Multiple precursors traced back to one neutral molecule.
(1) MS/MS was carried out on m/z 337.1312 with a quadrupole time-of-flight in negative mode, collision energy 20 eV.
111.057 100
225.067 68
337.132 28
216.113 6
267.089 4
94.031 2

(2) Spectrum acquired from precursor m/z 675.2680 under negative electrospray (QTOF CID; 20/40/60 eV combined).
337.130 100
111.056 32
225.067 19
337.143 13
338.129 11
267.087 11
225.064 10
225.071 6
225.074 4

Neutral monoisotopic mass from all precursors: 338.1385 from 337.1312 as [M-H]-; 338.1376 from 675.2680 as [2M-H]-.
1. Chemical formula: C18H18N4O3
2. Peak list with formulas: from the [M-H]- precursor, 267.089 C14H11N4O2-, 225.067 C13H9N2O2-, 216.113 C12H14N3O-, 111.057 C5H7N2O-
3. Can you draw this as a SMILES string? CCCc1nc(C(NC(=O)c2ccc(O)nc2)c2ccccc2)no1
4. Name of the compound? 6-hydroxy-N-[phenyl(5-propyl-1,2,4-oxadiazol-3-yl)methyl]pyridine-3-carboxamide
